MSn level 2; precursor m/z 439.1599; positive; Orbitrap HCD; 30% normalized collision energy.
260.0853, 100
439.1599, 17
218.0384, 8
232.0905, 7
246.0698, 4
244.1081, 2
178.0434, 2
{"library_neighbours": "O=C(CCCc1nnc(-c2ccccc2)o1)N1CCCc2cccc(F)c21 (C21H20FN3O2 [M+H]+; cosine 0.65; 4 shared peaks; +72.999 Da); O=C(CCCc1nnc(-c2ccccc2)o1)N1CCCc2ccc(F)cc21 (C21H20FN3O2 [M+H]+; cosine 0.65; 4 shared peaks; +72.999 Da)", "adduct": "[M+H]+", "formula": "C23H23FN4O2S", "smiles": "CCC(SC1=Nc2ccccc2C2=NC(C(C)C)C(=O)N12)C(=O)Nc1ccc(F)cc1"}
